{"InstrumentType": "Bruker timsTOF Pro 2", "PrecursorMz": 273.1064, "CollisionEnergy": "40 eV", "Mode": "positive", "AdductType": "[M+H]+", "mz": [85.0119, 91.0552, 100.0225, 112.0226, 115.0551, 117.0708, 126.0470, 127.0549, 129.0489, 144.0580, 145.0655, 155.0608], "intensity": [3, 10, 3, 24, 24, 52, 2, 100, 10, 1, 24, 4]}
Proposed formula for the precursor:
C15H17N2OS+
How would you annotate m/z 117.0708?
C9H9+
The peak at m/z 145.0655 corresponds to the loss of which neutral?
C5H8N2S
What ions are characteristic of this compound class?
91.0552 = benzyl/tropylium
Molecular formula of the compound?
C15H16N2OS
Total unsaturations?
9
What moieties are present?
amide; benzene ring; thiazole
SMILES:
O=C(NCCc1cscn1)C1CC1c1ccccc1
